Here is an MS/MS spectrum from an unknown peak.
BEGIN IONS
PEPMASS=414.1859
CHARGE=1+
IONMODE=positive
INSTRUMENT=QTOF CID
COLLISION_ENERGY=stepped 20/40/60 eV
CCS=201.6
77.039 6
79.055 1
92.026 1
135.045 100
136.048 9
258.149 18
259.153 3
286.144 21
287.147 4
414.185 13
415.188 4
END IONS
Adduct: [M+H]+
Neutral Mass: 413.1773
Fragments: 286.144 C17H20NO3+; 258.149 C16H20NO2+; 135.045 C8H7O2+; 77.039 C6H5+
Diagnostic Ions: 135.045 = methylenedioxybenzyl or methoxybenzoyl, 77.039 = phenyl
Formula: C22H27N3O3S
Smiles: COc1ccccc1C(=O)N1C(C(=O)Nc2nc(C)c(C)s2)CC2CCCCC21
